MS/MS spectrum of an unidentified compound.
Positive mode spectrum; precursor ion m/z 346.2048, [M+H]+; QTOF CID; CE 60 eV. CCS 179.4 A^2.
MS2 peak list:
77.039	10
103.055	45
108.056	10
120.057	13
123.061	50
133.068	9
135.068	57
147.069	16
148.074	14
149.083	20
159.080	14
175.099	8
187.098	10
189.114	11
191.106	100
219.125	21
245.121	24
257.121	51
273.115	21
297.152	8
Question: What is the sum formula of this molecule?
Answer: C18H24FN5O
Question: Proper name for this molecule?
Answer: 6-[(2S,4S)-2-(aminomethyl)-4-methoxypyrrolidin-1-yl]-N-[2-(3-fluorophenyl)ethyl]pyrimidin-4-amine
Question: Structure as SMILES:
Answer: COC1CC(CN)N(c2cc(NCCc3cccc(F)c3)ncn2)C1
